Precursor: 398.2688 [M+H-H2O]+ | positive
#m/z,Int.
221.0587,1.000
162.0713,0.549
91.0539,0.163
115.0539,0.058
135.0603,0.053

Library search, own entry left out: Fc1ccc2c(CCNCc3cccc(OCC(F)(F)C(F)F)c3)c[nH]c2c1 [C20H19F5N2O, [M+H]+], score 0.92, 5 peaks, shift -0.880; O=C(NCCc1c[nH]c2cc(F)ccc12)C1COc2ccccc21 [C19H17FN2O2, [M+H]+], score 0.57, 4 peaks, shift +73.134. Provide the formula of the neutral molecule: C25H37NO4. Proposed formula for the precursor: C25H36NO3+. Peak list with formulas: 115.0539 C9H7+; 91.0539 C7H7+. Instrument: Orbitrap ID-X. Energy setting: NCE 60.
